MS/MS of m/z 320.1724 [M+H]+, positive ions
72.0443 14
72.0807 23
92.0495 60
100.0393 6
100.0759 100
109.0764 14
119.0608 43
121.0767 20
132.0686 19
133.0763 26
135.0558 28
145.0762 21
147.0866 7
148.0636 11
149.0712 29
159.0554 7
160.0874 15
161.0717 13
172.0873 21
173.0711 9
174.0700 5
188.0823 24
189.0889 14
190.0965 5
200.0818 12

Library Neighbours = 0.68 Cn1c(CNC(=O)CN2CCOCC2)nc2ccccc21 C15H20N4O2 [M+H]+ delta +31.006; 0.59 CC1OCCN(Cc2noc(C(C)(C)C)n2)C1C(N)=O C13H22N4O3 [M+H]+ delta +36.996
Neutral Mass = 319.1644
Formula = C15H21N5O3
Precursor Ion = C15H22N5O3+
Fragments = 135.0558 C7H7N2O+; 119.0608 C7H7N2+; 109.0764 C6H9N2+; 92.0495 C6H6N+
Rdbe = 8
Groups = amide; pyridine
Smiles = CCOC(Cn1cc(C(=O)Nc2cc(C)ccn2)nn1)OCC
Instrument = Bruker timsTOF Pro 2
Collision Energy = 40 eV
Ccs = 181.2
